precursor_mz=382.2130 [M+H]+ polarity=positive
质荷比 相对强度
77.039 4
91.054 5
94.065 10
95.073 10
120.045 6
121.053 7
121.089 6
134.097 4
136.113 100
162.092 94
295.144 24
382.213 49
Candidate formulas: C17H30F3N3OS (-1.2 ppm), C22H27N3O3 (+1.3 ppm), C12H28FN9O2S (-3.5 ppm), C12H25F6N7 (-4.8 ppm), C17H33FNO5P (-6.1 ppm); 50 CHNOPSFCl formulas within 10 ppm
Best-fit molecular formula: C22H27N3O3
Write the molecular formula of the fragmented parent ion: C22H28N3O3+
Predicted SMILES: Cc1c(NC(=O)c2cc(C)n(C3CC3)c2C)cccc1C(=O)N1CCOCC1
Instrument: Bruker timsTOF Pro 2
Which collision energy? stepped 20/40/60 eV
Collision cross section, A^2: 203.8
